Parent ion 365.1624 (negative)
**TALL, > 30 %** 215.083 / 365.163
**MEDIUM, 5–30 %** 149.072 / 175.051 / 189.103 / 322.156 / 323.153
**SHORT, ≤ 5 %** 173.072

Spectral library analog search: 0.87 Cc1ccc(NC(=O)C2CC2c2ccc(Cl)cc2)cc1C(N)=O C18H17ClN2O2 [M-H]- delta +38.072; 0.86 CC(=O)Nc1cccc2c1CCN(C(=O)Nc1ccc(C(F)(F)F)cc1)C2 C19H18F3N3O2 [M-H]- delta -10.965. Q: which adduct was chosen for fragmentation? [M-H]-. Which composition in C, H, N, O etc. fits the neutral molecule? C20H22N4O3. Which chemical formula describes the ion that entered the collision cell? C20H21N4O3-. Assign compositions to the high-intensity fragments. 323.153 C18H19N4O2-; 322.156 C19H20N3O2-; 215.083 C12H11N2O2-; 189.103 C11H13N2O-; 175.051 C9H7N2O2-; 149.072 C8H9N2O-. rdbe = 12. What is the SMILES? CC(=O)Nc1cccc2c1CCN(C(=O)Nc1ccc(C)c(C(N)=O)c1)C2. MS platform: Bruker timsTOF Pro 2. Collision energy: 20 eV. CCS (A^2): 183.0.
